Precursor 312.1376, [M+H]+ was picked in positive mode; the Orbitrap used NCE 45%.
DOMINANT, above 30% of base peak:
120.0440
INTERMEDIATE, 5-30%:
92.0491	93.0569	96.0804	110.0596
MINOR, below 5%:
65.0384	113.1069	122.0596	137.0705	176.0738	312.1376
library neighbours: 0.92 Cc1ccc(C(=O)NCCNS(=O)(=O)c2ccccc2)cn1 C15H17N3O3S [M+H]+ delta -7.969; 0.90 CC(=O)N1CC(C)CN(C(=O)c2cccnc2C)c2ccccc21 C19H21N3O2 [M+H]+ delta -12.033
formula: C14H21N3O3S
fragments: 120.0440 C7H6NO+; 110.0596 C6H8NO+; 96.0804 C6H10N+; 93.0569 C6H7N+; 92.0491 C6H6N+
smiles: Cc1ncccc1C(=O)NCC1CCN(S(C)(=O)=O)CC1
